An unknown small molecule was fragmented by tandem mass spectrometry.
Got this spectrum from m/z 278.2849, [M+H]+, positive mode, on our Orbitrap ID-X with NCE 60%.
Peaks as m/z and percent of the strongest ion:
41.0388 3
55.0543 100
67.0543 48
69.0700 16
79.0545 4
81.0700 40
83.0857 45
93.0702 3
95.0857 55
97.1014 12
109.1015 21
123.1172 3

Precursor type [M+H]+; M(neutral) = 278.2849 - 1.0073 = 277.2776 Da.
With 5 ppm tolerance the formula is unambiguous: C19H35N (+2.4 ppm, RDBE 3).
Major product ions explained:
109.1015 C8H13+, loss of C11H23N
95.0857 C7H11+, loss of C12H25N
83.0857 C6H11+, loss of C13H25N
81.0700 C6H9+, loss of C13H27N
69.0700 C5H9+, loss of C14H27N
67.0543 C5H7+, loss of C14H29N
55.0543 C4H7+, loss of C15H29N
Based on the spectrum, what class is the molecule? Piperidines
Annotated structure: Perhexiline (C19H35N), C1CCC(C(CC2CCCCN2)C2CCCCC2)CC1
